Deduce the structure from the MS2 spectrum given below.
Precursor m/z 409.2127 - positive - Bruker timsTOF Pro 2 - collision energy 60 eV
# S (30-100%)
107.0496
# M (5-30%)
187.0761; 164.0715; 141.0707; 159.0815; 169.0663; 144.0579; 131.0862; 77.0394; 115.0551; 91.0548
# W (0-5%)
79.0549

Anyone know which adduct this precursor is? [M+H]+. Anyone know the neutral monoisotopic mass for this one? 408.2049. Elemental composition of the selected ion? C24H29N2O4+. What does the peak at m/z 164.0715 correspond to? C9H10NO2+. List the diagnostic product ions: 91.0548 = benzyl/tropylium; 77.0394 = phenyl. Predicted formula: C24H28N2O4. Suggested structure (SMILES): c1cc(CNC(=O)C2CC23CCOc2ccc(C(C)C)cc23)cc(OCC(N)=O)c1.
